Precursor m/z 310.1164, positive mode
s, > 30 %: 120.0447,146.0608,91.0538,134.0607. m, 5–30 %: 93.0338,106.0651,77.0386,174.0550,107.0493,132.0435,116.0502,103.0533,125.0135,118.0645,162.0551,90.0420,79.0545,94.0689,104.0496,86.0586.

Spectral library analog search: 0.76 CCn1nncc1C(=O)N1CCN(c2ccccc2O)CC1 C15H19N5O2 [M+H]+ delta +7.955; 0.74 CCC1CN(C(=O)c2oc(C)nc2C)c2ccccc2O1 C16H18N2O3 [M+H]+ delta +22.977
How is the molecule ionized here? [M+Na]+
Calc. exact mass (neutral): 287.1270
Elemental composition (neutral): C15H17N3O3
Which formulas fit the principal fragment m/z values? 146.0608 C9H8NO+; 134.0607 C8H8NO+; 120.0447 C7H6NO+; 93.0338 C6H5O+; 91.0538 C7H7+
Anything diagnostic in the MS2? 77.0386 = phenyl
Output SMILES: CNC(=O)C1CN(Cc2cc(C)on2)c2ccccc2O1
Name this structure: N-methyl-4-[(5-methyl-1,2-oxazol-3-yl)methyl]-3,4-dihydro-2H-1,4-benzoxazine-2-carboxamide
Instrument: Bruker timsTOF Pro 2
Collision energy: 60 eV
CCS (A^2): 167.8
